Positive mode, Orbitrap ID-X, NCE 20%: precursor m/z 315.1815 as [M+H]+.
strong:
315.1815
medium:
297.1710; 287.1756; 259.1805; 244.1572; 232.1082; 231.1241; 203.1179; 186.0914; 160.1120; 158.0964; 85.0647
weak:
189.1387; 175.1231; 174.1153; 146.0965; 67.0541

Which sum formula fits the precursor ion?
C17H23N4O2+
Peak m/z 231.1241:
C12H15N4O+
Which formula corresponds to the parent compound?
C17H22N4O2
Determine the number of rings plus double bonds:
9
Substructures:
amide; benzene ring
Q: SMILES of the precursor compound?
O=C(NCC1CCCO1)c1nnn(-c2c(C)cccc2C)c1C
Proposed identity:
1-(2,6-dimethylphenyl)-5-methyl-N-((tetrahydrofuran-2-yl)methyl)-1H-1,2,3-triazole-4-carboxamide
